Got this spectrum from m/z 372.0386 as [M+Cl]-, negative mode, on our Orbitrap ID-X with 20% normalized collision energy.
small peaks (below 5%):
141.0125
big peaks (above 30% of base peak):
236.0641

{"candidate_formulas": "C20H16ClNS (0.0 ppm), C15H13F2N3O2S (-1.4 ppm), C10H16F4NO5P (-3.0 ppm), C7H21Cl2N7S2 (+4.5 ppm); 48 CHNOPSFCl formulas within 5 ppm", "formula": "C15H13F2N3O2S", "precursor_ion": "C15H13ClF2N3O2S-", "rdbe": "10", "smiles": "Cc1cc(=O)n2c(n1)SCC2CC(=O)Nc1ccc(F)c(F)c1"}
